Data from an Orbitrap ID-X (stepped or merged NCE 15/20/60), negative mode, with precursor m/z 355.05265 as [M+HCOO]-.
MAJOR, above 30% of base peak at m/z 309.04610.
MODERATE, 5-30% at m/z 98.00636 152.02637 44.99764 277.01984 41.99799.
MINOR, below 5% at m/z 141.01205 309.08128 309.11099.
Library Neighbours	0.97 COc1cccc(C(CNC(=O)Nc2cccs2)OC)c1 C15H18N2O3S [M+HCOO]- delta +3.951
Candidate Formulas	C6H17Cl2FN6OS (-0.4 ppm), C14H15ClN2O2S (+0.6 ppm), C9H12F2N4O4S (-0.9 ppm), C13H17Cl2FO3 (+1.8 ppm), C11H19Cl2F3S (+2.5 ppm); 42 CHNOPSFCl formulas within 5 ppm
Formula	C14H15ClN2O2S
Fragments	309.04610 C14H14ClN2O2S-; 277.01984 C13H10ClN2OS-; 98.00636 C4H4NS-
Diagnostic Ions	41.99799 = cyanate
Smiles	COC(CNC(=O)Nc1cccs1)c1ccccc1Cl
